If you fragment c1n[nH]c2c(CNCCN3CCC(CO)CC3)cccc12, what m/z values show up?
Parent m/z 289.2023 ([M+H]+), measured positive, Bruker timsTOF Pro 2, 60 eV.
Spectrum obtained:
77.0393	16	C6H5+
79.0549	2	C6H7+
81.0707	2	C6H9+
102.0470	2
103.0553	8
104.0506	11
105.0454	2
124.1126	2	C8H14N+
131.0613	100	C8H7N2+
142.1237	17	C8H16NO+
